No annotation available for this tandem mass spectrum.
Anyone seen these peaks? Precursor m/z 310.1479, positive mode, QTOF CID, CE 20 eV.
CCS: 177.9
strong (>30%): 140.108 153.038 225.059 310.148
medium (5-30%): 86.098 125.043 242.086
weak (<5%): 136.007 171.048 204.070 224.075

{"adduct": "[M+H]+", "formula": "C16H23NO3S", "smiles": "Cc1ccc(S(=O)(=O)CCC(=O)NC2CCCC2)c(C)c1"}
